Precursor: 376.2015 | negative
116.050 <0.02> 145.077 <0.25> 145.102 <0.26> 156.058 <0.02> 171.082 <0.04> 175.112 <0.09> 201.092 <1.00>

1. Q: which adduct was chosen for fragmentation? [M-H]-
2. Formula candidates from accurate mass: C16H24FN9O (0.0 ppm), C19H23N9 (+3.0 ppm), C23H27N3O2 (-4.1 ppm), C16H29F2N5OS (+7.1 ppm); 42 CHNOPSFCl formulas within 10 ppm
3. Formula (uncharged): C23H27N3O2
4. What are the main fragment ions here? 201.092 C13H13O2-; 175.112 C12H15O-; 171.082 C12H11O-; 145.102 C11H13-; 145.077 C9H9N2-
5. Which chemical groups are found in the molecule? amide, benzene ring, imidazole
6. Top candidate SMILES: Cc1ccc2c(c1)nc(CNC(=O)C1(c3ccccc3C)CCOCC1)n2C
7. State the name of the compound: N-[(1,5-dimethyl-1H-1,3-benzodiazol-2-yl)methyl]-4-(2-methylphenyl)oxane-4-carboxamide
8. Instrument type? Bruker timsTOF Pro 2
9. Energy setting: 40 eV
10. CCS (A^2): 195.3
